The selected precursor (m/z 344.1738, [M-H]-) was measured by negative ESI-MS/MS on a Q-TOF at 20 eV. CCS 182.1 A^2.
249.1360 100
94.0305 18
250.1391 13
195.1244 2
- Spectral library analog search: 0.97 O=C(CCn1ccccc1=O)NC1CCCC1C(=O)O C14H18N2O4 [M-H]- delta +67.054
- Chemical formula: C17H23N5O3
- Annotate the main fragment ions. 249.1360 C12H17N4O2-; 94.0305 C5H4NO-
- Identify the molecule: 1-(3-oxo-3-{2-[3-(propan-2-yl)-1H-1,2,4-triazol-5-yl]morpholin-4-yl}propyl)-1,2-dihydropyridin-2-one
- Tentative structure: CC(C)c1n[nH]c(C2CN(C(=O)CCn3ccccc3=O)CCO2)n1
